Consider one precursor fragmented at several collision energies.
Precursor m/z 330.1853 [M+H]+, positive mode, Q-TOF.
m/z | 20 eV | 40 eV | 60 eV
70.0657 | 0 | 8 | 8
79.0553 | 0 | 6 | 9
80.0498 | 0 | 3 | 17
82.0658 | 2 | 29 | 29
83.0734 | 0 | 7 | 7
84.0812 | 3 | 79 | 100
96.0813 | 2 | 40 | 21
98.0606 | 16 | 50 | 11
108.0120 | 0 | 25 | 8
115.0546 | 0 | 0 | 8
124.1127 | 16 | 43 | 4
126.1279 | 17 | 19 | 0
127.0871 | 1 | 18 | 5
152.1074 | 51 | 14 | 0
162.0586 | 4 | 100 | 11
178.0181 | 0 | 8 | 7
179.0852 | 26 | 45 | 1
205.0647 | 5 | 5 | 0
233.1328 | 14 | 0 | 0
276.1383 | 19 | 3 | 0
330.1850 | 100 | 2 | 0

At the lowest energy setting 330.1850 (C15H28N3O3S+) is the base peak; at the highest, 84.0812 (C5H10N+) is.
1. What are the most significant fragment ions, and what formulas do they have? 276.1383 C11H22N3O3S+, 179.0852 C6H15N2O2S+, 162.0586 C6H12NO2S+, 152.1074 C9H14NO+, 127.0871 C6H11N2O+, 126.1279 C8H16N+, 124.1127 C8H14N+, 108.0120 C2H6NO2S+
2. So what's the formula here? C15H27N3O3S
3. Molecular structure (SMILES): CS(=O)(=O)N1CCC(CNC(=O)N(CC2CC2)CC2CC2)C1
